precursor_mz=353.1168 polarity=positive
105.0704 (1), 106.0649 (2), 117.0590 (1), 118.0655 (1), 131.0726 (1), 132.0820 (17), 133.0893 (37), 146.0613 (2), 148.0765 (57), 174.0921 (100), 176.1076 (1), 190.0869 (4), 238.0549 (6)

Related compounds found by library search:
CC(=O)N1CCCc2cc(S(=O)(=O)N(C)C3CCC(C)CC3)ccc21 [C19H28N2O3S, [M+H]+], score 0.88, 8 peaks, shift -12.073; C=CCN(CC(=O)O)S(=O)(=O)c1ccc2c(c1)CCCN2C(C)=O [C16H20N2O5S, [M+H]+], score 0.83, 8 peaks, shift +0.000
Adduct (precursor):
[M+H]+
Elemental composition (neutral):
C16H20N2O5S
Composition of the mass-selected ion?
C16H21N2O5S+
Interpreted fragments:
238.0549 C11H12NO3S+; 174.0921 C11H12NO+; 148.0765 C9H10NO+; 133.0893 C9H11N+; 132.0820 C9H10N+
Translate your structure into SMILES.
C1(C(=O)O)CC(NS(=O)(=O)c2ccc3c(c2)CCCN3C(C)=O)C1
Instrument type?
Bruker timsTOF Pro 2
CE:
40 eV
Collision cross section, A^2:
190.4
